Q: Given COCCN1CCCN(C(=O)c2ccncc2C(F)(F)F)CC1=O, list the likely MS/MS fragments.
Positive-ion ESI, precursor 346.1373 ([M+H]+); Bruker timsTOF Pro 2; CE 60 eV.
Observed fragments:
m/z, RA, assignment
146.0216, 100, C6H3F3N+
174.0164, 57, C7H3F3NO+
140.0947, 13, C7H12N2O+
119.0106, 10, 
126.0155, 10, C6H2F2N+
148.0372, 9, C6H5F3N+
111.0557, 5, C5H7N2O+
99.0553, 3, C4H7N2O+
Ion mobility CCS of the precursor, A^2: 170.2
